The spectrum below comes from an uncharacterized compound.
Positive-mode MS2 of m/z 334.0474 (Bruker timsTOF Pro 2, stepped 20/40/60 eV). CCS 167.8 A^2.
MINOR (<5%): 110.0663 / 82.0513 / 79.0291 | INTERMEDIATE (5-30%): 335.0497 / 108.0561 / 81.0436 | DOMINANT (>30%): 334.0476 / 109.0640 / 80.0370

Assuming [M+H]+, what neutral mass results? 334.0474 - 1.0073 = 333.0401 Da.
Taking C12H10F3N3O3S from the 96 candidates at 10 ppm (+1.9 ppm error, RDBE 8).
Here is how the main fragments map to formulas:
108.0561 C5H6N3+, loss of C7H5F3O3S
80.0370 C4H4N2+, loss of C8H7F3NO3S
Substructure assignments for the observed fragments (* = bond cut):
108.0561 *N(C)c1cnccn1
80.0370 *c1cnccn1
Conclusion: N-methyl-N-(pyrazin-2-yl)-3-(trifluoromethoxy)benzene-1-sulfonamide, C12H10F3N3O3S, CN(c1cnccn1)S(=O)(=O)c1cccc(OC(F)(F)F)c1.
